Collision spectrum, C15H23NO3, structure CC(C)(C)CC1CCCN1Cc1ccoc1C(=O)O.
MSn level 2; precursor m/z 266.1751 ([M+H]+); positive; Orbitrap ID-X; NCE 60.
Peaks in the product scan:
[41.038, 7]; [51.023, 2]; [53.038, 4]; [55.054, 12]; [57.070, 13]; [69.033, 8]; [69.070, 11]; [70.065, 2]; [81.033, 9]; [83.085, 3];
[97.028, 24]; [109.028, 19]; [123.007, 2]; [124.039, 2]; [125.023, 100]; [136.039, 14]
